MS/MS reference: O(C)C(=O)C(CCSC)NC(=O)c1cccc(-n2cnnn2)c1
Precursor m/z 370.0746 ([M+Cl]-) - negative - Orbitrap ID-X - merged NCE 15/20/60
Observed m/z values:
**large (above 30% of base peak)** 334.0957 [C14H16N5O3S-]
**medium (5-30%)** 46.9956 [CH3S-],116.0369,117.0449,142.0395,302.0712
